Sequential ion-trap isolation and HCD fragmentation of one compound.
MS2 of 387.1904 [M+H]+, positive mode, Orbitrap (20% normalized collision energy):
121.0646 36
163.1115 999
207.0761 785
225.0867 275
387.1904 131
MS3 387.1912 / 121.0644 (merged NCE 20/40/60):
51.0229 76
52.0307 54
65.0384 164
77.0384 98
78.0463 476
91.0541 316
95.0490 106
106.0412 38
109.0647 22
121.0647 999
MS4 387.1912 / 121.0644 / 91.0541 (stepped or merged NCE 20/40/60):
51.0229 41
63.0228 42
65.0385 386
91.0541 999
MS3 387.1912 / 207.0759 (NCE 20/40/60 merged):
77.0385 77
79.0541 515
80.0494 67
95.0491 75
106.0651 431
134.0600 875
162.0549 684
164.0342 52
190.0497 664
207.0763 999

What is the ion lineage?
C21H27N2O5+, minus C13H18N2O4 gives C8H9O+, minus CH2O gives C7H7+
C21H27N2O5+, minus C11H16O2 gives C10H11N2O3+
1. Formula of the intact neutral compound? C21H26N2O5
2. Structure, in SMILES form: COc1ccc(CC(C)(C)NCC(O)c2cc(O)cc3c2OCC(=O)N3)cc1
3. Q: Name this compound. Olodaterol
